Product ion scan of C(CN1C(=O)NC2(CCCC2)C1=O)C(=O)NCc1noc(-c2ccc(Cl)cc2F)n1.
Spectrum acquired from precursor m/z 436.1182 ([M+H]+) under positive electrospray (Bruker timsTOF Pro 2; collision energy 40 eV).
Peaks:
209.0931 100
167.0822 57
139.0874 55
155.0822 38
181.0982 20
84.0818 16 C5H10N+
211.0076 6 C9H5ClFN2O+
264.0344 5 C12H8ClFN3O+
153.1027 3 C8H13N2O+
96.0814 2 C6H10N+
CCS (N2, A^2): 205.9
